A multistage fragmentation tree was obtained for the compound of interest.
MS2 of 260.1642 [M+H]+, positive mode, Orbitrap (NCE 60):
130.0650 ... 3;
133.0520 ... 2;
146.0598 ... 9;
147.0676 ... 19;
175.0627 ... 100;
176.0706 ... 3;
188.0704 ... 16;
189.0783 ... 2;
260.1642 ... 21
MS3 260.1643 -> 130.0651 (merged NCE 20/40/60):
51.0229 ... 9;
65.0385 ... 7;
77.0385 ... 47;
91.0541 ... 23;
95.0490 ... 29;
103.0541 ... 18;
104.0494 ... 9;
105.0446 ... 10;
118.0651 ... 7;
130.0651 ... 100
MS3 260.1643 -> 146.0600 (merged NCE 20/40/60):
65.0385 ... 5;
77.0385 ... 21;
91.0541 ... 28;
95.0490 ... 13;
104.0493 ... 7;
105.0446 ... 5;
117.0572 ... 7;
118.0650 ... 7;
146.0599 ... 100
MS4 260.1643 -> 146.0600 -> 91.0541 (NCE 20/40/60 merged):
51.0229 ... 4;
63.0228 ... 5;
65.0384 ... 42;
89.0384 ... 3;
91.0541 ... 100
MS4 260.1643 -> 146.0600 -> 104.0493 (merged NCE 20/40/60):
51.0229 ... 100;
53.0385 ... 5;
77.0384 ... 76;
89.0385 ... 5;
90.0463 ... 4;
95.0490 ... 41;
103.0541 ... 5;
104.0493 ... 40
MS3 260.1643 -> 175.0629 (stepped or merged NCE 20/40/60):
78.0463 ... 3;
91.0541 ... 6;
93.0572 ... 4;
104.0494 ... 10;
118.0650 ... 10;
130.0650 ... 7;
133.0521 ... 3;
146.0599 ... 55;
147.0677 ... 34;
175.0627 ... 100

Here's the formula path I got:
C16H22NO2+ -(C7H14O2)-> C9H8N+
C16H22NO2+ -(C7H14O)-> C9H8NO+ -(C2HNO)-> C7H7+
C16H22NO2+ -(C7H14O)-> C9H8NO+ -(C2H2O)-> C7H6N+
C16H22NO2+ -(C6H13)-> C10H9NO2+
FORMULA: C16H21NO2
NAME: 2-HEPTYL-3-HYDROXY-4-QUINOLONE
SMILES: CCCCCCCc1[nH]c2ccccc2c(=O)c1O
